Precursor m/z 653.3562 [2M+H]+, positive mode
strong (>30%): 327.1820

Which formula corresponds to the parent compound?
C18H22N4O2
MS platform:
Bruker timsTOF Pro 2
Energy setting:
20 eV
CCS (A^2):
254.6
